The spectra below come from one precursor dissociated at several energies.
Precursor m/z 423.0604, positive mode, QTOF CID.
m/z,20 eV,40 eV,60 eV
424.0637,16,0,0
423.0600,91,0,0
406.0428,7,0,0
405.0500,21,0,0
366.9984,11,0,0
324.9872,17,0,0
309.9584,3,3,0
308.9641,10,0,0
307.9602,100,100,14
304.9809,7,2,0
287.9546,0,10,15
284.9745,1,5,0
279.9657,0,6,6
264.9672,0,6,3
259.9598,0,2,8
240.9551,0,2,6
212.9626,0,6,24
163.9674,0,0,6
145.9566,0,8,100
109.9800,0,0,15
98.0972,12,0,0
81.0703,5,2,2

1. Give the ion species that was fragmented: [M+H]+
2. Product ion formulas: 405.0500 C16H14Cl2F3N4O+; 366.9984 C12H8Cl2F3N4O2+; 324.9872 C10H6Cl2F3N4O+; 307.9602 C10H3Cl2F3N3O+; 98.0972 C6H12N+
3. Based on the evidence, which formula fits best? C16H15Cl2F3N4O2
4. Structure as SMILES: CC=CCC(CO)NC(=O)c1cnn(-c2ncc(Cl)cc2Cl)c1C(F)(F)F
5. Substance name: 1-(3,5-dichloropyridin-2-yl)-N-(1-hydroxyhex-4-en-2-yl)-5-(trifluoromethyl)-1H-pyrazole-4-carboxamide
